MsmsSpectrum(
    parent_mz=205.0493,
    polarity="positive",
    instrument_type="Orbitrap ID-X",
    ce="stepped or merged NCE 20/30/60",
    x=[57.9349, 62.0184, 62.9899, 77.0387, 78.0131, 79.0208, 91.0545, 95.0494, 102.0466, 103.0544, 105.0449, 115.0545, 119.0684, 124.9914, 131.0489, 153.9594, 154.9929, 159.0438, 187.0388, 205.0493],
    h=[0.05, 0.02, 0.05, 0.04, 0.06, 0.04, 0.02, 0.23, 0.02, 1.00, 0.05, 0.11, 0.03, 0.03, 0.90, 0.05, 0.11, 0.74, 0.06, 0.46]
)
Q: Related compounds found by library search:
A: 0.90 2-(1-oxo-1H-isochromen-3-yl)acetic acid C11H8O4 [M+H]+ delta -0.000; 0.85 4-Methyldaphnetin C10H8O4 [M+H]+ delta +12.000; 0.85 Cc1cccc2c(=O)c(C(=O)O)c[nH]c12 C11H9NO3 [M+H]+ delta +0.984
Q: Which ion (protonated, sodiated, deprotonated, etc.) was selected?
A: [M+H]+
Q: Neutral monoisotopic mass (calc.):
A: 204.0423
Q: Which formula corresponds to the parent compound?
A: C11H8O4
Q: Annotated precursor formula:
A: C11H9O4+
Q: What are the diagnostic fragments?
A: 77.0387 = phenyl
Q: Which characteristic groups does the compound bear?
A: carboxylic acid; benzene ring
Q: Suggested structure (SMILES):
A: Cc1c(C(=O)O)oc(=O)c2ccccc12
